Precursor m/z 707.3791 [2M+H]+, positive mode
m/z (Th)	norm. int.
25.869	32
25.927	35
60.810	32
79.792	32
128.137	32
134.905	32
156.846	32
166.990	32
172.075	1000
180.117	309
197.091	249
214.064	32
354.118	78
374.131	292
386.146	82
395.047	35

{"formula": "C19H23N5O2", "fragments": "172.075 C11H10NO+", "smiles": "c1c(C2CN(C(=O)c3cn(CC)c4ccccc34)CC2OC)nnn1C", "instrument": "Bruker timsTOF Pro 2", "collision_energy": "60 eV", "ccs": "255.8"}
